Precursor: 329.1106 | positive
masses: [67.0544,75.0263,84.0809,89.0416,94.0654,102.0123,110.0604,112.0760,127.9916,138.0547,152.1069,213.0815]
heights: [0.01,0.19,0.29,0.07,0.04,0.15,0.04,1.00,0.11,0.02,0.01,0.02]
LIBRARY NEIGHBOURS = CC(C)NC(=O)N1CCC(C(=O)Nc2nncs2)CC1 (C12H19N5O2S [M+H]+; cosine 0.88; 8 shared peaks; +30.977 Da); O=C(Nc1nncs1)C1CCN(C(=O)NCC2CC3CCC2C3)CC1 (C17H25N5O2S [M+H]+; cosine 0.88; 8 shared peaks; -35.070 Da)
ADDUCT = [M+H]+
NEUTRAL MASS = 328.1028
FORMULA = C13H20N4O2S2
FRAGMENTS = 112.0760 C6H10NO+; 84.0809 C5H10N+; 75.0263 C3H7S+
GROUPS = amide; thioether; piperidine
NAME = 1-[3-(methylsulfanyl)butanoyl]-N-(1,3,4-thiadiazol-2-yl)piperidine-4-carboxamide
SMILES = CSC(C)CC(=O)N1CCC(C(=O)Nc2nncs2)CC1
INSTRUMENT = Bruker timsTOF Pro 2
COLLISION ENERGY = 40 eV
CCS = 176.2
